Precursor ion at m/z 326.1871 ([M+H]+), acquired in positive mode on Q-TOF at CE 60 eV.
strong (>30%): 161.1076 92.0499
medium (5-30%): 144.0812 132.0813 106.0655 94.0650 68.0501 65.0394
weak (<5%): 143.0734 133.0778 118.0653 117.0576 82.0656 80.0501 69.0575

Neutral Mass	325.1790
Precursor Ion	C19H24N3O2+
Fragments	161.1076 C10H13N2+, 144.0812 C10H10N+, 94.0650 C6H8N+, 92.0499 C6H6N+, 68.0501 C4H6N+
Formula	C19H23N3O2
Rdbe	10
Groups	amide, methoxy, tertiary amine, benzene ring, pyridine, pyrrolidine
Smiles	COc1ccc(C)cc1NC(=O)C1CCCN1Cc1ccccn1
